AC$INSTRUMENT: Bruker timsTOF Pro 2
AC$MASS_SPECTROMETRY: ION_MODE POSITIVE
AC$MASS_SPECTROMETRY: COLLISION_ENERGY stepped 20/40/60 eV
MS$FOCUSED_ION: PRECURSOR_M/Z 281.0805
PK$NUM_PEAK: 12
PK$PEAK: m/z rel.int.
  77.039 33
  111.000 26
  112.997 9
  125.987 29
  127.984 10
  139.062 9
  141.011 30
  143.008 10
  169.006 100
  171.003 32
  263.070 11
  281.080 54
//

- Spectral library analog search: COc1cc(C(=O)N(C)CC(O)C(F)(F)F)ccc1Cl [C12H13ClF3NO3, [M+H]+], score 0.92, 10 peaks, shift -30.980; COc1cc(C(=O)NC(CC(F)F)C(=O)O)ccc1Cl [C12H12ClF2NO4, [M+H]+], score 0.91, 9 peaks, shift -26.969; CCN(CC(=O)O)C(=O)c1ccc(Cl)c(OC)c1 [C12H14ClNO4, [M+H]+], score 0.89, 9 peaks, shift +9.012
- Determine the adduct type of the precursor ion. [M+H]+
- Formulas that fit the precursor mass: C12H13ClN4O2 (+1.9 ppm), C18H13FS (+3.7 ppm), C9H17Cl2F3N2 (+4.1 ppm), C15H17FS2 (-8.4 ppm), C8H17N4O3PS (-9.5 ppm); 44 CHNOPSFCl formulas within 10 ppm
- Molecular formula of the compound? C12H13ClN4O2
- What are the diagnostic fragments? 77.039 = phenyl
- Equivalents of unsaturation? 8
- Elucidated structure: COc1cc(C(=O)Nc2nc(C)nn2C)ccc1Cl
- Proposed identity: 4-chloro-N-(1,3-dimethyl-1H-1,2,4-triazol-5-yl)-3-methoxybenzamide
